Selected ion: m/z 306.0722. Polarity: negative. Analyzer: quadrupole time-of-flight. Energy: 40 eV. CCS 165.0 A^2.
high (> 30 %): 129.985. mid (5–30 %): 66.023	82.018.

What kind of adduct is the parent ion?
[M-H]-
Anyone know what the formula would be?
C14H14FN3O2S
Fragment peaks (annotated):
129.985 C3H2N2O2S-
Proposed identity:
4'-fluoro-1'-(1H-pyrazole-4-sulfonyl)-1',2'-dihydrospiro[cyclobutane-1,3'-indole]
Output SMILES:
O=S(=O)(c1cn[nH]c1)N1CC2(CCC2)c2c(F)cccc21
